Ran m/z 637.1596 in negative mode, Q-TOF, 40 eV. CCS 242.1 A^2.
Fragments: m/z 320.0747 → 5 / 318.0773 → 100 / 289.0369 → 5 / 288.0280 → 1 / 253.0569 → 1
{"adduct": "[2M-H]-", "formula": "C14H14ClN5O2"}
